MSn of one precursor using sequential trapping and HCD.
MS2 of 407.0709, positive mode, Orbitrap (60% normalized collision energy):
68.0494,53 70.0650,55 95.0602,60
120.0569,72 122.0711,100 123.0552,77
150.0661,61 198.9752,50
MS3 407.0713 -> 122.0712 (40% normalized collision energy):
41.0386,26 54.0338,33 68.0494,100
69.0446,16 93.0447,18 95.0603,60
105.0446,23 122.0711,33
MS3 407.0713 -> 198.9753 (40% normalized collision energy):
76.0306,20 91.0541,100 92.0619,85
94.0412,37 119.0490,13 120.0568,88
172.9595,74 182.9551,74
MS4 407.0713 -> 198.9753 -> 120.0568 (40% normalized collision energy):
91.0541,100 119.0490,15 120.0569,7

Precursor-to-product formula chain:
C17H20BrN4O3+ -(C11H12BrNO3)-> C6H8N3+
C17H20BrN4O3+ -(C9H12N4O2)-> C8H8BrO+ -(Br)-> C8H8O+
Question: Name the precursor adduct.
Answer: [M+H]+
Question: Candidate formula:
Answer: C17H19BrN4O3
Question: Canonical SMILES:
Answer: CC(Oc1ccc(Br)cc1)C(=O)Nc1cnn(CC(=O)NC2CC2)c1
